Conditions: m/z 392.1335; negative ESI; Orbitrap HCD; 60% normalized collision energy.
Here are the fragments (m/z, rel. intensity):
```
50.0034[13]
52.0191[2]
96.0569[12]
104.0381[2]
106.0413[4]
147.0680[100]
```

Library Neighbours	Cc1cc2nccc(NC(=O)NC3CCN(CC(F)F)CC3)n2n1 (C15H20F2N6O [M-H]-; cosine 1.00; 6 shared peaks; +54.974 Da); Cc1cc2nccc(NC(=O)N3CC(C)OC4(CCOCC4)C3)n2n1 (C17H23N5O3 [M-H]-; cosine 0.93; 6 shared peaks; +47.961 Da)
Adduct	[M-H]-
Candidate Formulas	C18H18F3N5O2 (-1.2 ppm), C9H20F4N9O2P (-1.5 ppm), C13H30ClFN3O3PS (-2.6 ppm), C15H19N7O6 (+2.8 ppm), C11H25ClFN5O7 (-4.8 ppm); 64 CHNOPSFCl formulas within 5 ppm
Formula	C18H18F3N5O2
Fragments	147.0680 C7H7N4-
Smiles	Cc1cc2nccc(NC(=O)NCc3ccc(COCC(F)(F)F)cc3)n2n1
Name	3-{2-methylpyrazolo[1,5-a]pyrimidin-7-yl}-1-({4-[(2,2,2-trifluoroethoxy)methyl]phenyl}methyl)urea
